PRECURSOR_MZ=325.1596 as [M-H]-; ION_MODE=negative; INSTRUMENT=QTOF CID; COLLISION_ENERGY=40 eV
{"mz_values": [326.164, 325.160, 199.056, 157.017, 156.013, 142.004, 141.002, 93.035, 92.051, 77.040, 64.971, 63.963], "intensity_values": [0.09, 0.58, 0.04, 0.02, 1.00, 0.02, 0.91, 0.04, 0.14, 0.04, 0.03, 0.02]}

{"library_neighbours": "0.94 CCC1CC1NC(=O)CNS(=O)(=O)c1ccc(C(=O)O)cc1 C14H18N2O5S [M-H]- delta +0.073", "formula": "C16H26N2O3S", "fragments": "156.013 C6H6NO2S-; 141.002 C6H5O2S-; 77.040 C6H5-", "rdbe": "5", "groups": "secondary amine, sulfonamide, benzene ring", "smiles": "CC1(C)CC(NCCNS(=O)(=O)c2ccccc2)C(C)(C)O1"}
